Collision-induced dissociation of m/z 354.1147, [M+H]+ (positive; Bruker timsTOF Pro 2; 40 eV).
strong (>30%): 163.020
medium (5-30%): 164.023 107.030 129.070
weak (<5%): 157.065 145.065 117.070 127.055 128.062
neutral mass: 353.1063
precursor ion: C20H17FNO4+
fragments: 163.020 C9H4FO2+; 129.070 C10H9+; 107.030 C7H4F+
formula: C20H16FNO4
rdbe: 13
groups: carboxylic acid, amide, benzene ring, pyrrolidine, furan, aryl fluoride
smiles: O=C(O)C1CN(C(=O)c2cc3cccc(F)c3o2)CC1c1ccccc1
name: (3S,4R)-1-(7-fluoro-1-benzofuran-2-carbonyl)-4-phenylpyrrolidine-3-carboxylic acid
